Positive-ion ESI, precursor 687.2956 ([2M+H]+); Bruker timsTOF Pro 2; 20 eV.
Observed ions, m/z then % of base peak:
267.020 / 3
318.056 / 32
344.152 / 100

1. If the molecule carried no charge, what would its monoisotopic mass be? 343.1433
2. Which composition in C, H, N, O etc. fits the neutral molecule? C20H17N5O
